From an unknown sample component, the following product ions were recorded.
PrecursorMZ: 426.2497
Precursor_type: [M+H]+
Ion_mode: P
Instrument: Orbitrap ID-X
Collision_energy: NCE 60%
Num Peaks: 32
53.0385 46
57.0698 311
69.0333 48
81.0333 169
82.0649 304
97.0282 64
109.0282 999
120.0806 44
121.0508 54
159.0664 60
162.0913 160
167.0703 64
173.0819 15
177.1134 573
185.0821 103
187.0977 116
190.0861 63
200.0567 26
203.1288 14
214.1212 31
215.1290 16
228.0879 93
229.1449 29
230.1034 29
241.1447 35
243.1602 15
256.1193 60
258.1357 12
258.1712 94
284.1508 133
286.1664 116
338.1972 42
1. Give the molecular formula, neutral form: C23H31N5O3
2. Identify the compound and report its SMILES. CC(C)OCc1ccc(C(=O)N2CCC(c3nnc4ccc(C(C)(C)C)nn34)CC2)o1
